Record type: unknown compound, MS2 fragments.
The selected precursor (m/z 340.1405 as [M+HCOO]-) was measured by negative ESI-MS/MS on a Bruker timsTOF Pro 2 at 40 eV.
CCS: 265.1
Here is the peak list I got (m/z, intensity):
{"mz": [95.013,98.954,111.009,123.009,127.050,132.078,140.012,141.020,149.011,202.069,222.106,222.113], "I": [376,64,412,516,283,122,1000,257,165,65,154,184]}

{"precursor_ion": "C16H22NO7-", "formula": "C15H21NO5", "smiles": "O(CC(=O)NC1CCC(C)CC1)c1coc(CO)cc1=O"}
